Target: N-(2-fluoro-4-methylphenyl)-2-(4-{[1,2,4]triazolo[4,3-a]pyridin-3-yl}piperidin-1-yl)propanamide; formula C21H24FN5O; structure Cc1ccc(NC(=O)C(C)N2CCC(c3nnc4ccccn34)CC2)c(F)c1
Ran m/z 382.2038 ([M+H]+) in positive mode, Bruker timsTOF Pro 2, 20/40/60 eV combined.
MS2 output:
BIG PEAKS [>30%]: 110.097 [C7H12N+]	229.146	382.205 [C21H25FN5O+]
MID-SIZE PEAKS [5-30%]: 172.088	186.103
SMALL PEAKS [<5%]: 160.087 [C9H10N3+]
